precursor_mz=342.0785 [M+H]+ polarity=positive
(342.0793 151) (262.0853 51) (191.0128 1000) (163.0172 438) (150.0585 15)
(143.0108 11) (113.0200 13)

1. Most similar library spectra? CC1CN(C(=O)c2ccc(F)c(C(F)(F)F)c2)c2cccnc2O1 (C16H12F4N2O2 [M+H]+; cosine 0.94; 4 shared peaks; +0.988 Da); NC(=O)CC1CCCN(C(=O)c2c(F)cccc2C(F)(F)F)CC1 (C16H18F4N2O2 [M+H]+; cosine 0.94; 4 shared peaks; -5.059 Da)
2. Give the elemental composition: C13H15F4NO3S
3. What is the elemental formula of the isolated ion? C13H16F4NO3S+
4. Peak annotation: 262.0853 C12H12F4NO+
5. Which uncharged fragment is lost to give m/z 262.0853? CH4O2S
6. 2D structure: CCN(CCS(C)(=O)=O)C(=O)c1ccc(F)c(C(F)(F)F)c1
7. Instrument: Bruker timsTOF Pro 2
8. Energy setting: stepped 20/40/60 eV
9. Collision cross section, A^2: 166.4
